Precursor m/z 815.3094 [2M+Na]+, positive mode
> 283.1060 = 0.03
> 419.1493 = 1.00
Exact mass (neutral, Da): 396.1598
What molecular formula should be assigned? C21H21FN4O3
Formula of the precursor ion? C42H42F2N8NaO6+
Instrument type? Bruker timsTOF Pro 2
Which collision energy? 40 eV
Collision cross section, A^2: 263.0
